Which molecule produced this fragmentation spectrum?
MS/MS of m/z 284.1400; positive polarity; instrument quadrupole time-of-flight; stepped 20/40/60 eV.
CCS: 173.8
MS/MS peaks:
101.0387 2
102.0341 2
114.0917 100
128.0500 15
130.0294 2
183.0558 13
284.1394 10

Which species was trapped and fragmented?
[M+H]+
MolecularFormula:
C16H17N3O2
Identify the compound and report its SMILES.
CC1COCCN1Cc1ncc(-c2ccc(C#N)cc2)o1
